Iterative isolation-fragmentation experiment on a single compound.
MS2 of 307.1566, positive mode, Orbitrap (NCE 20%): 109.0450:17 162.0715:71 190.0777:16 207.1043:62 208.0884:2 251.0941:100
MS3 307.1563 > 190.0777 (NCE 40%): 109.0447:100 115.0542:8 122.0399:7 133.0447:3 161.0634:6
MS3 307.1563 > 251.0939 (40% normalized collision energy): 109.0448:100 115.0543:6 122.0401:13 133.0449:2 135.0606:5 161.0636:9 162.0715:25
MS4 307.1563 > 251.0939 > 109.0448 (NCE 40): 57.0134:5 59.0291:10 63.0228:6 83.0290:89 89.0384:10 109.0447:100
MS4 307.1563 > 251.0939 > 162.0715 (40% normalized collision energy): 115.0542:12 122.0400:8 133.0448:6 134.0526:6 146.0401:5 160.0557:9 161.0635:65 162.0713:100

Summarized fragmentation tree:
C15H20FN4O2+ -(C5H11NO2)-> C10H9FN3+
C15H20FN4O2+ -(C4H8)-> C11H12FN4O2+ -(C4H6N4O2)-> C7H6F+
What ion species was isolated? [M+H]+. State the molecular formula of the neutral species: C15H19FN4O2. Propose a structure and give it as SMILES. CC(C)(C)OC(=O)NCc1cn(Cc2ccccc2F)nn1.
